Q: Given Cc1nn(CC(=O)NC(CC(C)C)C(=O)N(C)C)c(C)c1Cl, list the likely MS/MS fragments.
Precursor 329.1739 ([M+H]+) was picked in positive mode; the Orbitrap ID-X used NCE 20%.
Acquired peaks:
n|Ion m/z|rel_int
1|46.0649|20
2|143.0371|4
3|256.1212|100
4|284.1169|16
5|329.1748|3
